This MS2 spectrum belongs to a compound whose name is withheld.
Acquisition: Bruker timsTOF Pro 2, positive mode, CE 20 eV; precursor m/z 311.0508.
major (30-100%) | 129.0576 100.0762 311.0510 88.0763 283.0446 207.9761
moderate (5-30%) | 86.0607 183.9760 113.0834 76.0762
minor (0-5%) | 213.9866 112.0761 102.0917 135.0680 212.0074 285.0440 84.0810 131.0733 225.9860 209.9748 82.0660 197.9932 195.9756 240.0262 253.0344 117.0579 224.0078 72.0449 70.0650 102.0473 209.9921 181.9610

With [M+H]+ as the ion type, we get M = 311.0508 - 1.0073 = 310.0435.
Allowing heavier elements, C12H15BrN4O fits at +1.9 ppm (RDBE 7).
Working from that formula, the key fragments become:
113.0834 C4H9N4+, loss of C8H7BrO
88.0763 C4H10NO+, loss of C8H6BrN3
86.0607 C4H8NO+, loss of C8H8BrN3
76.0762 C3H10NO+, loss of C9H6BrN3
Substructures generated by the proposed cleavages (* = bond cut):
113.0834 *N(C)Cc1cn(*)nn1
88.0763 *CN(C)CCO
86.0607 *CN(C)CCO
76.0762 *N(C)CCO
All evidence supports C12H15BrN4O with the connectivity CN(CCO)Cc1cn(-c2ccc(Br)cc2)nn1.
